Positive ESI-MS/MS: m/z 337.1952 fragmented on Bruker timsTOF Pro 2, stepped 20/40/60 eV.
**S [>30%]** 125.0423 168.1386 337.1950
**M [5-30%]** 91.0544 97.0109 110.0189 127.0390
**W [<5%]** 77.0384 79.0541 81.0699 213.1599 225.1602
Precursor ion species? [M+H]+
Top-ranked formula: C18H28N2O2S
What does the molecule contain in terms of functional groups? amide, tertiary amine, piperidine, thiophene
Structural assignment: CCc1ccc(CNC(=O)CN2CCC3(CCOCC3)CC2)s1
